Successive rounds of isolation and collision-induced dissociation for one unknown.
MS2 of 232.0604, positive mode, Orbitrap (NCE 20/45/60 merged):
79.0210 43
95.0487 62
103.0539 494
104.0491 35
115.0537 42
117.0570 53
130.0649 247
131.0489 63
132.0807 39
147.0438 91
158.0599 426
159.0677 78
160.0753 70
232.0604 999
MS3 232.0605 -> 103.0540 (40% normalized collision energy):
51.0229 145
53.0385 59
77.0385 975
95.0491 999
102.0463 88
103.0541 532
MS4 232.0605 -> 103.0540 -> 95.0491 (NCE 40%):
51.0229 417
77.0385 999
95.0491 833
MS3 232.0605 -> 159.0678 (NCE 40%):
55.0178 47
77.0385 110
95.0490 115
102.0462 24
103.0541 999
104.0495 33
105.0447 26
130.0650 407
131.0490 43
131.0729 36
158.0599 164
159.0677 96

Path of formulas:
C12H10NO4+ -(C4H3NO4)-> C8H7+
C12H10NO4+ -(C2HO3)-> C10H9NO+
1. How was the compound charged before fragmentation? [M+H]+
2. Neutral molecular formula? C12H9NO4
3. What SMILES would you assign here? c1(-c2ccc3c(c2)CCO3)cc(C(=O)O)no1
